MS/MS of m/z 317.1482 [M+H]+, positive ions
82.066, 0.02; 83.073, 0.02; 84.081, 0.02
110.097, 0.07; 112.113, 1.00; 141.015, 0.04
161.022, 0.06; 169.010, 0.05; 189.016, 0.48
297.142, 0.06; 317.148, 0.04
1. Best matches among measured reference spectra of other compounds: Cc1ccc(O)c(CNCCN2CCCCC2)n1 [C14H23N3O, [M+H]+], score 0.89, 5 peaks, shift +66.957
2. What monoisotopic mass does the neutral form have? 316.1399
3. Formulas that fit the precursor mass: C17H23ClF2O (+1.2 ppm), C10H25N2O7P (+3.1 ppm), C15H19F3N2O2 (+3.4 ppm), C20H22ClF (+4.8 ppm), C14H21FN2O5 (-8.0 ppm); 43 CHNOPSFCl formulas within 10 ppm
4. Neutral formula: C15H19F3N2O2
5. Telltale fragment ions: 84.081 = tetrahydropyridinium (piperidine type)
6. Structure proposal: CN1CCC(CNC(=O)c2cc(O)ccc2C(F)(F)F)CC1
7. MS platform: Bruker timsTOF Pro 2
8. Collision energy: 40 eV
9. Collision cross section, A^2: 172.4
